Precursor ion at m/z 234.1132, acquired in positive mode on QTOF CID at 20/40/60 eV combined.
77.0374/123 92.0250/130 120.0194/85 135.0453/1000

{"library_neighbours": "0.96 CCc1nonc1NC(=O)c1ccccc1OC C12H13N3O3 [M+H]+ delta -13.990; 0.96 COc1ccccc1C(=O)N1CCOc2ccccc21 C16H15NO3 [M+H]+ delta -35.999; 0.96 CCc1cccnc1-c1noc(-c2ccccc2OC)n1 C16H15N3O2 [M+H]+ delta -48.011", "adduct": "[M+H-H2O]+", "formula": "C13H17NO4", "fragments": "135.0453 C8H7O2+; 120.0194 C7H4O2+; 92.0250 C6H4O+; 77.0374 C6H5+", "diagnostic_ions": "135.0453 = methylenedioxybenzyl or methoxybenzoyl, 77.0374 = phenyl", "smiles": "N(C(=O)c1ccccc1OC)C(C(=O)O)C(C)C"}
